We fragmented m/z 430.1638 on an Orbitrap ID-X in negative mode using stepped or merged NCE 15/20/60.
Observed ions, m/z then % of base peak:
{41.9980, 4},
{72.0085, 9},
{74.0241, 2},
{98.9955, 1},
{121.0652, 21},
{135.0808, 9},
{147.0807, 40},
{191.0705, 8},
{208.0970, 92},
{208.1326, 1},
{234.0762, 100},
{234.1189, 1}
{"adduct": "[M-H]-", "formula": "C26H25NO5", "class": "Carboxylic acids and derivatives", "groups": "carboxylic acid; phenol; carbamate; benzene ring", "smiles": "Cc1cc(O)cc(C)c1CC(NC(=O)OCC1c2ccccc2-c2ccccc21)C(=O)O", "name": "Fmoc-D-2,6-Dimethyltyrosine"}
